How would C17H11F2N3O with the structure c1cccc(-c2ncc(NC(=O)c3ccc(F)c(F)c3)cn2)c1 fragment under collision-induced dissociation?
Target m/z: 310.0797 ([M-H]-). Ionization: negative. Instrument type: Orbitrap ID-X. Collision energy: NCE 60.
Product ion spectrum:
major, > 30 %: m/z 113.0201 [C6H3F2-]
moderate, 5–30 %: m/z 41.9980 [CNO-]	93.0139 [C6H2F-]	196.0505 [C11H6N3O-]
minor, ≤ 5 %: m/z 141.0450	180.0257	280.0681	282.0836 [C16H10F2N3-]	290.0724 [C17H9FN3O-]
